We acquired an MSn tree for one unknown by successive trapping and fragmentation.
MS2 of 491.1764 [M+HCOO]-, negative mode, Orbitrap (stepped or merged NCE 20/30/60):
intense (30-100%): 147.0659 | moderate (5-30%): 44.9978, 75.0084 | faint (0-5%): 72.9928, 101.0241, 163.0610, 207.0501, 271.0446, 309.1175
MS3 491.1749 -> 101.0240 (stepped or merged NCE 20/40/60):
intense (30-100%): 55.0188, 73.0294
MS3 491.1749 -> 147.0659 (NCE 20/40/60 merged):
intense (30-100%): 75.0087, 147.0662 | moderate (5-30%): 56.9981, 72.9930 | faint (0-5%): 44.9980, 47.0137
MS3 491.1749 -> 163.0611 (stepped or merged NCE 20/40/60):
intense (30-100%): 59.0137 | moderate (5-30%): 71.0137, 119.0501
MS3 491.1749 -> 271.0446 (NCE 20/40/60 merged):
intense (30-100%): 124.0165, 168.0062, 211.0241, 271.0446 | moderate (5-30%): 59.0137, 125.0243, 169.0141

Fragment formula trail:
C21H31O13- -(C17H26O10)-> C4H5O3-
C21H31O13- -(C15H20O9)-> C6H11O4-
C21H31O13- -(C15H20O8)-> C6H11O5-
Based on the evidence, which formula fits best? C20H30O11. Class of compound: Benzenoids / Benzene and substituted derivatives. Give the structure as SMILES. CCC(C)(O)C(O)C(=O)OCc1ccc(OC2OC(CO)C(O)C(O)C2O)c(OC)c1.
